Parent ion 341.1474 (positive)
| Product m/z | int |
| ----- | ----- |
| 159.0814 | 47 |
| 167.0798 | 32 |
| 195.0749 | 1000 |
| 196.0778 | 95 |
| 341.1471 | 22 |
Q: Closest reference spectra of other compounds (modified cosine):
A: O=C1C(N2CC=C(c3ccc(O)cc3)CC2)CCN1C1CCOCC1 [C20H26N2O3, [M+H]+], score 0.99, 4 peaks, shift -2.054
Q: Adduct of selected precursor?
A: [M+H]+
Q: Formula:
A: C17H19F3N2O2
Q: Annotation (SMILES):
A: O=C1C(N2CC=C(c3ccc(O)cc3)CC2)CCN1CC(F)(F)F
Q: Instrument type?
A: Bruker timsTOF Pro 2
Q: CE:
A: 20 eV
Q: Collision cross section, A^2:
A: 180.3
